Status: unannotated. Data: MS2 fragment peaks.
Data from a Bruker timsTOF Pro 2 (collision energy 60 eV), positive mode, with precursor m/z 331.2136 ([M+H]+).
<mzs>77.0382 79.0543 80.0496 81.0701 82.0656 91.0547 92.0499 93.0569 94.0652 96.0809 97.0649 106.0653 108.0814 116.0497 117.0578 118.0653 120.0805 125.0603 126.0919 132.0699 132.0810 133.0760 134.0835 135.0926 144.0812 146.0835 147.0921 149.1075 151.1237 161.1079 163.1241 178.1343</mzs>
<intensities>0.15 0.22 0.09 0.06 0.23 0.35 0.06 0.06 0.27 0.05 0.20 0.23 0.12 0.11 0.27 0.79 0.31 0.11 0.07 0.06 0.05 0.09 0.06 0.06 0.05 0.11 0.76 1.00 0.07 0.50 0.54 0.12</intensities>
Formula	C18H26N4O2
Smiles	CN(C)c1nccc2c1CN(C(=O)C13CNCC1CCOC3)CC2
